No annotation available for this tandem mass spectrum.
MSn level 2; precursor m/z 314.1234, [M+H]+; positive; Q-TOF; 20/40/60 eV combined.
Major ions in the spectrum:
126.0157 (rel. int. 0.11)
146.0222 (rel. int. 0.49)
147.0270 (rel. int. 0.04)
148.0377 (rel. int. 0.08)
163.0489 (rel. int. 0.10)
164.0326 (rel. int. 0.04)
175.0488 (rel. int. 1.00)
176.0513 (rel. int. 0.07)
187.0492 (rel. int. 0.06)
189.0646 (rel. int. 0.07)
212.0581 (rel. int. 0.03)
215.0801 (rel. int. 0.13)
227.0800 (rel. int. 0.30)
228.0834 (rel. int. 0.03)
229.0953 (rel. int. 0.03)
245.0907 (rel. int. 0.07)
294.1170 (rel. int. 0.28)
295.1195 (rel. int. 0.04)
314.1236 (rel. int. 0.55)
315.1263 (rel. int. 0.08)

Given [M+H]+, one obtains M = 314.1234 - 1.0073 = 313.1161 Da.
Only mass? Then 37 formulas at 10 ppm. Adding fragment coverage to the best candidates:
C10H15F4N5O2 -0.2 ppm, 95%
C11H19F3N3O2P -1.8 ppm, 93%
C13H14F3N5O +3.4 ppm, 94%
Candidates C13H14F3N5O and C10H15F4N5O2 share identical fragment coverage; final call C13H14F3N5O (+3.4 ppm, RDBE 8).
How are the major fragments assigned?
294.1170 C13H14F2N5O+, loss of hydrogen fluoride (FH)
227.0800 C11H10F3N2+, loss of C2H5N3O
215.0801 C10H10F3N2+, loss of C3H5N3O
175.0488 C7H6F3N2+, loss of C6H9N3O
146.0222 C6H3F3N+, loss of C7H12N4O
For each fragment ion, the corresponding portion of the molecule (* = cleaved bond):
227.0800 *CC1(*)CCN(c2ccc(C(F)(F)F)cn2)C1
215.0801 *C1(*)CCN(c2ccc(C(F)(F)F)cn2)C1
146.0222 *c1ccc(C(F)(F)F)cn1
The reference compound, OC1(Cn2ccnn2)CCN(c2ccc(C(F)(F)F)cn2)C1, has the formula C13H14F3N5O.
